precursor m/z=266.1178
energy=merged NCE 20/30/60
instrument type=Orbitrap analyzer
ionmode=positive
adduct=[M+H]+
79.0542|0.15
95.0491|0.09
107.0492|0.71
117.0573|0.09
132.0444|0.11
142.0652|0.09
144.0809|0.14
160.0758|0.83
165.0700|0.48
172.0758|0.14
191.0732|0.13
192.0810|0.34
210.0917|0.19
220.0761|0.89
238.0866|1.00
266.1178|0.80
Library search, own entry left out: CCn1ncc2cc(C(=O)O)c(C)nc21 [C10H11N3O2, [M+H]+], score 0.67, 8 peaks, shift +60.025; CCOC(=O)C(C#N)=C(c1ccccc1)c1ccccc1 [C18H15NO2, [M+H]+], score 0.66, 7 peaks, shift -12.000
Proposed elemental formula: C17H15NO2
Proposed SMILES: CCOc1ccccc1C=C1C(=O)Nc2ccccc21
